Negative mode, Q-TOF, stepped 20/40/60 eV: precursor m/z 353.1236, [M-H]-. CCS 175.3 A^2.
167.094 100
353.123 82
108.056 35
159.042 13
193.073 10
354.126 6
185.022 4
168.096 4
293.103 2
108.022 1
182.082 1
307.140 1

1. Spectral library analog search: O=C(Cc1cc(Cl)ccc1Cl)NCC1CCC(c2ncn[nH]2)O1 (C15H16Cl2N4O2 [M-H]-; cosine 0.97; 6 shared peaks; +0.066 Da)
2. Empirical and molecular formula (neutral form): C16H17F3N4O2
3. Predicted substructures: amide, benzene ring, trifluoromethyl
4. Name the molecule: N-{[(2R,5S)-5-(1H-1,2,4-triazol-5-yl)oxolan-2-yl]methyl}-2-[2-(trifluoromethyl)phenyl]acetamide
5. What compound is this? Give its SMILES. c1cccc(CC(=O)NCC2CCC(c3ncn[nH]3)O2)c1C(F)(F)F
